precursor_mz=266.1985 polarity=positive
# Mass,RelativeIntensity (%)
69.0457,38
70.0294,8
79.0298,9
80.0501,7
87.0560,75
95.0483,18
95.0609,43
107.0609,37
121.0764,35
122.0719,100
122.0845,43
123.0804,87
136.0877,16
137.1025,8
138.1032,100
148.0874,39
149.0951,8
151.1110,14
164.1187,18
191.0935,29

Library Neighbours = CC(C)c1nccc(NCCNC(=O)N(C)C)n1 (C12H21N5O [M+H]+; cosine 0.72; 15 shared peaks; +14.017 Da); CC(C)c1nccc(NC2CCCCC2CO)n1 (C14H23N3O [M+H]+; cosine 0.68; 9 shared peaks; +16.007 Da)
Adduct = [M+H]+
Candidate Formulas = C10H24FN5O2 (-0.7 ppm), C11H28N3O2P (-2.6 ppm), C13H23N5O (+3.6 ppm), C12H27NO5 (+8.7 ppm), C10H27N5OS (-9.1 ppm); 6 CHNOPSFCl formulas within 10 ppm
Formula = C13H23N5O
Fragments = 138.1032 C7H12N3+, 122.0719 C6H8N3+, 87.0560 C3H7N2O+
Rdbe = 5
Smiles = n1ccc(NCCNC(=O)NC(C)C)nc1C(C)C
Instrument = Bruker timsTOF Pro 2
Collision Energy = 60 eV
Ccs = 170.9
